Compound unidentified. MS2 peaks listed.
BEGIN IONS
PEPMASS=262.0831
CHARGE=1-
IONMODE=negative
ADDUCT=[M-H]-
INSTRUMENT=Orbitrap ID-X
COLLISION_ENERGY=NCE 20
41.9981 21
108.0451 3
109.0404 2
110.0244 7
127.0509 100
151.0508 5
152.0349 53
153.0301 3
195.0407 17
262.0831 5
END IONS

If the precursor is [M-H]-, then M = 262.0831 + 1.0073 = 263.0904 Da.
At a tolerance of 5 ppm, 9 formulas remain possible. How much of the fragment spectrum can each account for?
C10H15F2N3OS 0.0 ppm, 47%
C12H13N3O4 -0.9 ppm, 100%
C7H14ClN7O2 +2.4 ppm, 65%
Best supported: C12H13N3O4, mass error -0.9 ppm, RDBE 8.
Explaining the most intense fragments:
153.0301 C6H5N2O3-, loss of C6H7NO
151.0508 C7H7N2O2-, loss of C5H5NO2
127.0509 C5H7N2O2-, loss of C7H5NO2
110.0244 C5H4NO2-, loss of C7H8N2O2
108.0451 C6H6NO-, loss of C6H6N2O3
41.9981 CNO-, loss of C11H12N2O3; cyanate
Structure: O=C1CCC(NC(=O)c2conc2C2CC2)C(=O)N1 (C12H13N3O4).
